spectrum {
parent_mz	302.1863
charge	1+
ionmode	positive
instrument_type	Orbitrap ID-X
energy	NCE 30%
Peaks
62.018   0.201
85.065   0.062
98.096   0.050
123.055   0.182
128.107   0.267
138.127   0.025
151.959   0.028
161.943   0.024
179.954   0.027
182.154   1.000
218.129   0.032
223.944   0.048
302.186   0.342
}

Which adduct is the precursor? [M+H]+. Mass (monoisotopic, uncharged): 301.1790. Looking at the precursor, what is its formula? C17H24N3O2+. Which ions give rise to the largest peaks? 218.129 C12H16N3O+, 182.154 C11H20NO+, 128.107 C7H14NO+, 98.096 C6H12N+, 85.065 C5H9O+. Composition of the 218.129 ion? C12H16N3O+. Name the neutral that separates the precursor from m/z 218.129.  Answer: C5H8O. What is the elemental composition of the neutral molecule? C17H23N3O2. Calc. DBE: 8. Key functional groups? tertiary amine; nitrile; pyridine; piperidine. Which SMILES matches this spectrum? C1C(COc2cc(C#N)ccn2)CCCN1CC1CCCO1.
